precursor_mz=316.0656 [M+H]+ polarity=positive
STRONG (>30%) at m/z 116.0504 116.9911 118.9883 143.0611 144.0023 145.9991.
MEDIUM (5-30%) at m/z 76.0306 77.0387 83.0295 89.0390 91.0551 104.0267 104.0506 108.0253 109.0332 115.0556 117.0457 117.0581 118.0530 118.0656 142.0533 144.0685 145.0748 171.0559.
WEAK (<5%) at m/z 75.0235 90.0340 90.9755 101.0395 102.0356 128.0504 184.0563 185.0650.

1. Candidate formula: C16H11ClFN3O
2. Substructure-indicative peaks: 77.0387 = phenyl
3. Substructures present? amide; benzene ring; pyrazole; aryl fluoride; aryl chloride
4. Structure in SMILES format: O=C(Nc1ccc(F)cc1Cl)c1ccc(-n2cccn2)cc1
5. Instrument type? Bruker timsTOF Pro 2
6. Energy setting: 60 eV
7. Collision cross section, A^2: 178.7
